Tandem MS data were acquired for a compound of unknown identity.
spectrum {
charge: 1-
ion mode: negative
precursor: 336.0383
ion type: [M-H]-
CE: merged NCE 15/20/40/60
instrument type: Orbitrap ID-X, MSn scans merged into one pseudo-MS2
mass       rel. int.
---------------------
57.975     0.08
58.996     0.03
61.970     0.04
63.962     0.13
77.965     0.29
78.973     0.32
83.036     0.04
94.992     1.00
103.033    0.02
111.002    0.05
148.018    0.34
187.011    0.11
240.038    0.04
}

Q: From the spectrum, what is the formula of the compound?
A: C8H15N7O2S3
Q: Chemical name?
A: famotidine
Q: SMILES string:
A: NC(N)=Nc1nc(CSCCC(N)=NS(N)(=O)=O)cs1
